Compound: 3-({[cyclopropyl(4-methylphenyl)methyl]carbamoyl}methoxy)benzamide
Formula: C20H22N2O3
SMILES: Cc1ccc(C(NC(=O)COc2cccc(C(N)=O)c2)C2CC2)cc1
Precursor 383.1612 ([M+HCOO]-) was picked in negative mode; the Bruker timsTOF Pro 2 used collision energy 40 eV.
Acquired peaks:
mass;Abund;Ion
93.0349;2;C6H5O-
135.0573;5;
136.0406;100;C7H6NO2-
187.0881;19;C11H11N2O-
279.1509;23;C18H19N2O-
